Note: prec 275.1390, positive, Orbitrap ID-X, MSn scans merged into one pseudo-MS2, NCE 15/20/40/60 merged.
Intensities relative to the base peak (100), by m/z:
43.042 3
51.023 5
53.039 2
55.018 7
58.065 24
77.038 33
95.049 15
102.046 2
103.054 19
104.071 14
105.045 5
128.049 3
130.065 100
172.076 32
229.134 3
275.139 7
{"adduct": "[M+H]+", "formula": "C15H18N2O3", "fragments": "172.076 C11H10NO+; 130.065 C9H8N+; 104.071 C4H10NO2+; 95.049 C6H7O+; 77.038 C6H5+; 58.065 C3H8N+; 55.018 C3H3O+; 51.023 C4H3+", "diagnostic_ions": "130.065 = indolylmethyl (quinolinium), 77.038 = phenyl", "class": "Carboxylic acids and derivatives / Amino acids, peptides, and analogues", "smiles": "CCC(NC(=O)CCc1c[nH]c2ccccc12)C(=O)O"}
